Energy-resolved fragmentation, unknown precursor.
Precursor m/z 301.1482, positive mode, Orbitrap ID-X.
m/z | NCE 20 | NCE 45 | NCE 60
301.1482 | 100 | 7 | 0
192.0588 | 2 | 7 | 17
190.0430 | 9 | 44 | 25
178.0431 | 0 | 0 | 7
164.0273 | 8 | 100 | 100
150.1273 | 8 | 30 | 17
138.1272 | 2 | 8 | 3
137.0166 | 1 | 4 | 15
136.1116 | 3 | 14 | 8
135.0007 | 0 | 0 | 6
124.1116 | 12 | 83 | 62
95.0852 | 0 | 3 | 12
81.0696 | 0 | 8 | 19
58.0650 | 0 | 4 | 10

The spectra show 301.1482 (C16H21N4S+) as the strongest signal at low energy, with 164.0273 (C7H6N3S+) taking its place at high energy.
Ionization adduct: [M+H]+
What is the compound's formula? C16H20N4S
Structure, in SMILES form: c1cc2sc(N3CC(N4CC5CCCC5C4)C3)nc2cn1
